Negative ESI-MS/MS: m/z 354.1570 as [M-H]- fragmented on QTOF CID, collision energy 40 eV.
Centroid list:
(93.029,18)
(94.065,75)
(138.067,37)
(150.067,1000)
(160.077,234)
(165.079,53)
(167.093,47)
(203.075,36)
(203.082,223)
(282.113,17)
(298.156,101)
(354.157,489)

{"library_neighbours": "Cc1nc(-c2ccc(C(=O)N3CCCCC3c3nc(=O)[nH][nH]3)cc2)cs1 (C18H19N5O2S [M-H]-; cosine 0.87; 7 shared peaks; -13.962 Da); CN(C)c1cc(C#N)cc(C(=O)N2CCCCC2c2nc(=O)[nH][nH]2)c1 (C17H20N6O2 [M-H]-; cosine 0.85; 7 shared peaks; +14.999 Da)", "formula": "C18H21N5O3", "smiles": "CN1C(=O)CCc2cc(C(=O)N3CCCCC3c3nc(=O)[nH][nH]3)ccc21"}
